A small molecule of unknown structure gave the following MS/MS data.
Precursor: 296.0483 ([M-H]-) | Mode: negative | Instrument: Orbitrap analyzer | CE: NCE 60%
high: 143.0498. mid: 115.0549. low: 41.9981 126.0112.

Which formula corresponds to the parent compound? C17H12ClNO2. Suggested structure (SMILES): O=C(Nc1ccc(Cl)cc1)c1cc2ccccc2cc1O.
